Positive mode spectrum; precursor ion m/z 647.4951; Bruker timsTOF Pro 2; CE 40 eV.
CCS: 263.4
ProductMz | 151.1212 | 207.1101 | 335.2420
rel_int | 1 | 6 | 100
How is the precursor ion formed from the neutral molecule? [2M+Na]+. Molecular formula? C16H32N4O2. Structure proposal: CN(C)CC1CCN(C(=O)NCC(C)(C)N2CCOCC2)C1.
